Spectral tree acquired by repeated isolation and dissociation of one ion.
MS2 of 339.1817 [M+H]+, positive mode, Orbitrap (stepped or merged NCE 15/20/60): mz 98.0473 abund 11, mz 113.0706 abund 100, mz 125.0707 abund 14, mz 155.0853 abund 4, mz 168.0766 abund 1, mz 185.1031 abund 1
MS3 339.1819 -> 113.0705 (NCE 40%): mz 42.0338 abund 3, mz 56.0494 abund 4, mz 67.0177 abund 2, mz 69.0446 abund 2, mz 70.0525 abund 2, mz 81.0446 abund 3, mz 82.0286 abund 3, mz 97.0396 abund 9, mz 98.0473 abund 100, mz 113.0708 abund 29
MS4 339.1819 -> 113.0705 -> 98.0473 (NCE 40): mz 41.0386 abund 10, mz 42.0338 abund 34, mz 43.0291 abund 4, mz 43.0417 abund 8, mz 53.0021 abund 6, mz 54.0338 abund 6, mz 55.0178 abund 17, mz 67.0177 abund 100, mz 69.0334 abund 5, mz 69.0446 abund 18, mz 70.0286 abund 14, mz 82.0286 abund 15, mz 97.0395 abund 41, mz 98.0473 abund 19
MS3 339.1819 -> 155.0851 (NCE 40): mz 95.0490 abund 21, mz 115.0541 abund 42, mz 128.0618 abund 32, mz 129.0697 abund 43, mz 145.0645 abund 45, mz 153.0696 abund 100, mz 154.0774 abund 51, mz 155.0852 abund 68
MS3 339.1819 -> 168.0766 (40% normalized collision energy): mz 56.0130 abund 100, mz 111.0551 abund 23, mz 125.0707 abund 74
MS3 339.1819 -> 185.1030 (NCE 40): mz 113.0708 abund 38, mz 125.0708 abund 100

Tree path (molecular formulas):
C19H23N4O2+ -(C14H14N2O)-> C5H9N2O+ -(CH3)-> C4H6N2O+
C19H23N4O2+ -(C7H12N4O2)-> C12H11+
C19H23N4O2+ -(C12H13N)-> C7H10N3O2+
C19H23N4O2+ -(C12H10)-> C7H13N4O2+
FORMULA: C19H22N4O2
SMILES: COc1nn(C)cc1CNC(=O)NC(C)c1cccc2ccccc12
